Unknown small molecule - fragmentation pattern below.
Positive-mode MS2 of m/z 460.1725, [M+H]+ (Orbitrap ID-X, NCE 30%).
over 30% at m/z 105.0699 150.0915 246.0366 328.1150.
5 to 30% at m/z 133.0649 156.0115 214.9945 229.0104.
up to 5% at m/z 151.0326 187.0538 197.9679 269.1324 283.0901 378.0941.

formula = C23H29N3O3S2
smiles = O=S(=O)(c1ccc(NC(=S)NC(=O)CCc2ccccc2)cc1)N(C)C1CCCCC1
